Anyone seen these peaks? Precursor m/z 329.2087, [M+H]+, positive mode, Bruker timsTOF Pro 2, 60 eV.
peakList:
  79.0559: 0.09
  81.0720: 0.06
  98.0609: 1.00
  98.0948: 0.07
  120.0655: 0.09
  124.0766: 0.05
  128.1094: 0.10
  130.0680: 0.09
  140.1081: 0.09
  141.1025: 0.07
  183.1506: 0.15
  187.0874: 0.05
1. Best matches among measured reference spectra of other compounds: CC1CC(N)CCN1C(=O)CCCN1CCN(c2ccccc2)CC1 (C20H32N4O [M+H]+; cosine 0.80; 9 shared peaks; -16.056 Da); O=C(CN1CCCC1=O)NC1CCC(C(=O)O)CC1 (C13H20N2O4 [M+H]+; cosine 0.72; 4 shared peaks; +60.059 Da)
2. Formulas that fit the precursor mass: C19H27F3O (+0.1 ppm), C17H24N6O (+0.8 ppm), C17H32N2S2 (+2.2 ppm), C17H29FN2OS (+9.0 ppm); 25 CHNOPSFCl formulas within 10 ppm
3. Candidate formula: C17H24N6O
4. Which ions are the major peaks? 183.1506 C10H19N2O+; 128.1094 C7H14NO+; 98.0609 C5H8NO+
5. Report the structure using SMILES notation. CC1CC(N)CCN1C(=O)CCCn1nnc(-c2ccccc2)n1
